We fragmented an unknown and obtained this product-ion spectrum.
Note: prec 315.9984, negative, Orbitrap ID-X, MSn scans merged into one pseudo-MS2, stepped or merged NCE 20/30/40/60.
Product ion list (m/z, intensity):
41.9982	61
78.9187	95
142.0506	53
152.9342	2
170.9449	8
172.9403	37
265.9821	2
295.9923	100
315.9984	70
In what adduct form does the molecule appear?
[M-H]-
Neutral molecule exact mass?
317.0063
Which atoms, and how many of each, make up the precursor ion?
C12H12BrFNO3-
Assigned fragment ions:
295.9923 C12H11BrNO3-, 172.9403 C6H3BrF-, 142.0506 C6H8NO3-, 78.9187 Br-, 41.9982 CNO-
Fragment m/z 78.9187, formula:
Br-
Which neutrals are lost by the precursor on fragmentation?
FH (hydrogen fluoride) to 295.9923
Any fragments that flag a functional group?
78.9187 = bromide, 41.9982 = cyanate
What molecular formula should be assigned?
C12H13BrFNO3
Sum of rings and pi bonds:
6
Q: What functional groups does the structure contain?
amide; alcohol; benzene ring; aryl fluoride; aryl bromide
Structure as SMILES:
O=C(NC1(CO)CCOC1)c1ccc(Br)cc1F
